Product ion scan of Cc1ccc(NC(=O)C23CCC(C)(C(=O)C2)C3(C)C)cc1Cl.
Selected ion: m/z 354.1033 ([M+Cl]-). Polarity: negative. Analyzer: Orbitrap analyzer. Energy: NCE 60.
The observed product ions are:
140.0275 / 100, 149.0974 / 14, 151.1129 / 47, 177.0927 / 7, 318.1275 / 88
